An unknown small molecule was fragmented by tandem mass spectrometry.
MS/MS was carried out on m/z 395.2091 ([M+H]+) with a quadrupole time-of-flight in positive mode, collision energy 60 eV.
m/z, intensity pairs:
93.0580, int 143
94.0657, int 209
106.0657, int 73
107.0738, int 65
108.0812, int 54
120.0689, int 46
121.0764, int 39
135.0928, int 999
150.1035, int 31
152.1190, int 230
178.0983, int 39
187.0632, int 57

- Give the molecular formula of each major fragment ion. 152.1190 C8H14N3+, 135.0928 C8H11N2+, 106.0657 C7H8N+, 94.0657 C6H8N+, 93.0580 C6H7N+
- The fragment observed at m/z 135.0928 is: C8H11N2+
- Best-fit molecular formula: C22H26N4O3
- Write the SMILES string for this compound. CCOc1cc2c(c3[nH]c(C(=O)NCc4ccc(N(C)C)nc4)cc13)OC(C)C2
